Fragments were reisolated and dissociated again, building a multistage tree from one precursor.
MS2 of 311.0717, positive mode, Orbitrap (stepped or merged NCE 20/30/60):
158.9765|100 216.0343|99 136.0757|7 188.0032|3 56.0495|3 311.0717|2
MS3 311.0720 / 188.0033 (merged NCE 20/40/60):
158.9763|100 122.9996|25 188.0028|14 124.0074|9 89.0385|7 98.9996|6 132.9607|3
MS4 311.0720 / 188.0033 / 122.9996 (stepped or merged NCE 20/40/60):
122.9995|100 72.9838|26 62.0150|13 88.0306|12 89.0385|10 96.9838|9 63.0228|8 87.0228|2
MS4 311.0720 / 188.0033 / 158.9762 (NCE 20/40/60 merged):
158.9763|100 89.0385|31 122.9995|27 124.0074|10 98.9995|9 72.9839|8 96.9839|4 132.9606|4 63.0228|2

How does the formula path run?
C15H17Cl2N2O+, minus C7H9NO gives C8H8Cl2N+, minus CH4ClN gives C7H4Cl+
C15H17Cl2N2O+, minus C7H9NO gives C8H8Cl2N+, minus CH3N gives C7H5Cl2+
Fragmented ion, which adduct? [M+H]+. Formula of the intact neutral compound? C15H16Cl2N2O. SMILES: Clc1cccc(CNCCCOc2ccccn2)c1Cl. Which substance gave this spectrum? N-(2,3-dichlorobenzyl)-3-(pyridin-2-yloxy)propan-1-amine.
